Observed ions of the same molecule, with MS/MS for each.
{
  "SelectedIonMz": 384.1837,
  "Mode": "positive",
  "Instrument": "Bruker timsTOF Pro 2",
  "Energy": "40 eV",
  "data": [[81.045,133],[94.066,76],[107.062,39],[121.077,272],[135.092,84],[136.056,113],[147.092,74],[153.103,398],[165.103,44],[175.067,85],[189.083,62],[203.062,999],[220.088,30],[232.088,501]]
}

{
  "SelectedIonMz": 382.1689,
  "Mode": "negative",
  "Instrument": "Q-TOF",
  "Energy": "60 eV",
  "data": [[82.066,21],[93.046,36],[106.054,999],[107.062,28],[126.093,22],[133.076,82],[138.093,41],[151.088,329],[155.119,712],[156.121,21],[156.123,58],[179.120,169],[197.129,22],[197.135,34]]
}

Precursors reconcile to 383.1764 from 384.1837 as [M+H]+, 383.1762 from 382.1689 as [M-H]-.
Composition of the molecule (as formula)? C20H22FN5O2. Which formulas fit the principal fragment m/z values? from the [M-H]- precursor, 151.088 C8H11N2O-; 133.076 C8H9N2-; 93.046 C5H5N2-. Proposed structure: c1nn(-c2ccc(F)cc2)c(C)c1C(=O)NCC1CCCOC1c1cn[nH]c1.
